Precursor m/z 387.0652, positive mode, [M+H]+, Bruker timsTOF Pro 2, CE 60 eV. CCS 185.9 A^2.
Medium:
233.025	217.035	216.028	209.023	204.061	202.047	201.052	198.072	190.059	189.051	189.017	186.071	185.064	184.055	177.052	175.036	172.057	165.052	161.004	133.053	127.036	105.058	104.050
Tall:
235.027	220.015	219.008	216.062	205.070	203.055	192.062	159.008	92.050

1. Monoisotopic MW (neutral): 386.0570
2. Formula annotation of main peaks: 105.058 C7H7N+, 104.050 C7H6N+
3. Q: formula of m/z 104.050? C7H6N+
4. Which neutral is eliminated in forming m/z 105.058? C9H10F2NO3S2
5. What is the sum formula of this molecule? C16H16F2N2O3S2
6. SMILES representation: CN(C)S(=O)(=O)c1cccc(NC(=O)CSc2ccc(F)cc2F)c1
